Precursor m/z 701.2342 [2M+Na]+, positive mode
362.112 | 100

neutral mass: 339.1219
formula: C18H17N3O4
fragments: 362.112 C18H17N3NaO4+
instrument: Bruker timsTOF Pro 2
collision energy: 20 eV
ccs: 245.2
